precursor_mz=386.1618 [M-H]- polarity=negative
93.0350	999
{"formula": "C21H25NO6", "smiles": "Cc1oc(C(=O)N(CCC(=O)O)C2CCOCC2)cc1COc1ccccc1", "name": "3-{1-[5-methyl-4-(phenoxymethyl)furan-2-yl]-N-(oxan-4-yl)formamido}propanoic acid", "instrument": "Bruker timsTOF Pro 2", "collision_energy": "60 eV", "ccs": "198.5"}
